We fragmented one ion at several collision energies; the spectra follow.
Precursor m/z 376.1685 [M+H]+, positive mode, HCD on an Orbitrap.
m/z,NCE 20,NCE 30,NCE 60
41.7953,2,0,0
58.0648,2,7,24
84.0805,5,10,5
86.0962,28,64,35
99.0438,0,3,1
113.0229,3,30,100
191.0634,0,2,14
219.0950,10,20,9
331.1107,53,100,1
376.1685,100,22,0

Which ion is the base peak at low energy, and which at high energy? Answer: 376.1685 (C19H26N3O3S+) and 113.0229 (C5H5O3+), respectively.
{"fragments": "331.1107 C17H19N2O3S+; 219.0950 C12H15N2S+; 191.0634 C10H11N2S+; 113.0229 C5H5O3+; 86.0962 C5H12N+; 58.0648 C3H8N+", "formula": "C19H25N3O3S", "smiles": "Cc1cc(C)c2nc(N(CCCN(C)C)C(=O)C3=COCCO3)sc2c1"}
